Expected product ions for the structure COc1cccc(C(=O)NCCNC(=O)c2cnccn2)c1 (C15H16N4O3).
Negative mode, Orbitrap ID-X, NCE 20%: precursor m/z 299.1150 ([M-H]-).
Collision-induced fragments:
BIG PEAKS (30-100%) | 299.1150
MID-SIZE PEAKS (5-30%) | 41.9980	122.0355	150.0555
SMALL PEAKS (0-5%) | 219.0772
